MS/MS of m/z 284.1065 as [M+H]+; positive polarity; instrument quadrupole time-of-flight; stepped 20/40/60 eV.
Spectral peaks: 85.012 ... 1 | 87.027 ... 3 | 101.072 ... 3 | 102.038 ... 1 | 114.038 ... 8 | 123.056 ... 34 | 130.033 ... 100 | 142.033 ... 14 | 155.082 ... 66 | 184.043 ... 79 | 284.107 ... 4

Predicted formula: C12H17N3O3S. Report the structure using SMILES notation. c1(CCn2c(C)c(C)sc2=O)nc(C(C)OC)no1.
